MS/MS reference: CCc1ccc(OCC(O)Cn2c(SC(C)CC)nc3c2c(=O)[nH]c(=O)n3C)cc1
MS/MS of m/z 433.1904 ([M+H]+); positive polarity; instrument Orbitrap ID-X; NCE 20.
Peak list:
| m/z | Height |
| ----- | ----- |
| 161.0962 | 26 |
| 199.0290 | 3 |
| 211.0291 | 2 |
| 237.0443 | 21 |
| 255.0548 | 100 |
| 267.0909 | 3 |
| 293.1071 | 9 |
| 311.1178 | 26 |
| 359.1173 | 10 |
| 377.1282 | 18 |
| 415.1804 | 5 |
| 433.1910 | 66 |
